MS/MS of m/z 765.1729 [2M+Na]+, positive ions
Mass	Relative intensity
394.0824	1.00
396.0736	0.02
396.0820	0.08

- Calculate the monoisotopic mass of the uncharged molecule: 371.0915
- Give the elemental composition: C16H16F3N3O2S
- Instrument: Bruker timsTOF Pro 2
- CE: 20/40/60 eV combined
- Collision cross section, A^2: 264.4
